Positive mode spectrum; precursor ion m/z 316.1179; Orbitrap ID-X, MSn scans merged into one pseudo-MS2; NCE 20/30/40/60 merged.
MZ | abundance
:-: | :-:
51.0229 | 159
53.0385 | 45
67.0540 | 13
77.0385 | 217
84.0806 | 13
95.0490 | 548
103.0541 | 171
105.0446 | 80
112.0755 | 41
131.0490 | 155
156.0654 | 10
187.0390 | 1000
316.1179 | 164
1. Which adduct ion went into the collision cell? [M+H]+
2. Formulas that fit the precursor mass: C17H17NO5 (-0.2 ppm), C12H20F3NO3S (-3.1 ppm), C10H20ClF2N5S (+3.2 ppm), C18H18FNOS (+4.2 ppm); 23 CHNOPSFCl formulas within 5 ppm
3. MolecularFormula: C17H17NO5
4. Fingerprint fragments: 77.0385 = phenyl
5. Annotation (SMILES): O=C(O)C1CCN(C(=O)c2ccc(Oc3ccccc3)o2)CC1
